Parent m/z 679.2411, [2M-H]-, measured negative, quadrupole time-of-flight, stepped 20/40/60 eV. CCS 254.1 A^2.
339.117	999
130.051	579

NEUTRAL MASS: 340.1235
FORMULA: C16H18F2N2O4
FRAGMENTS: 339.117 C16H17F2N2O4-; 130.051 C5H8NO3-
SMILES: O=C(O)C1CN(C(=O)NC2CC(c3cc(F)cc(F)c3)C2)CCO1
